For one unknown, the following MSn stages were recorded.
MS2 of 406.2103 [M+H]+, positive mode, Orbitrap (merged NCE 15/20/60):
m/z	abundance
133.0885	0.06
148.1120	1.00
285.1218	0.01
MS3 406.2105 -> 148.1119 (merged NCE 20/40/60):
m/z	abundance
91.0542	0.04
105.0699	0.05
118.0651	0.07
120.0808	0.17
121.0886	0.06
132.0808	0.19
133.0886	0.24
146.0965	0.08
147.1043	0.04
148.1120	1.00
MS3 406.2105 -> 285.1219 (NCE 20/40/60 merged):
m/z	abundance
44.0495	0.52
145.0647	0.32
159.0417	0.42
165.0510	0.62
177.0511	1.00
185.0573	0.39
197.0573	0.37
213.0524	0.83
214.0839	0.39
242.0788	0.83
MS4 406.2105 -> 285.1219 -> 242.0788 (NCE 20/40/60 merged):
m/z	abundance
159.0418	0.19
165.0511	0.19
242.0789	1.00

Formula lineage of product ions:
C22H27F3N3O+ -(C12H13F3N2O)-> C10H14N+
C22H27F3N3O+ -(C8H11N)-> C14H16F3N2O+ -(C2H5N)-> C12H11F3NO+
- Composition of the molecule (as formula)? C22H26F3N3O
- Which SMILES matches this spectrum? O=C(NC(C)c1ccc(N(C)C)cc1)C1CNCC1c1ccc(C(F)(F)F)cc1
